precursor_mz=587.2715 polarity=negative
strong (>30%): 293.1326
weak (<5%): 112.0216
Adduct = [2M-H]-
Formula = C15H22N2O2S
Precursor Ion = C30H43N4O4S2-
Smiles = C1CCCC12CN(Cc1nc(C)c(C)s1)CC2C(=O)O
Instrument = Bruker timsTOF Pro 2
Collision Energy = stepped 20/40/60 eV
